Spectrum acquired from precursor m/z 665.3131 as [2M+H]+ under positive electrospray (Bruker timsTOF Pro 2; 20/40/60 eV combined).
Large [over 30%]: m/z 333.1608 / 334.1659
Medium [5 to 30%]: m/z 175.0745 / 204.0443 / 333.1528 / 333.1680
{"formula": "C21H20N2O2", "smiles": "CC1(C)COc2c(C(=O)NC3(c4cccc(C#N)c4)CC3)cccc21"}
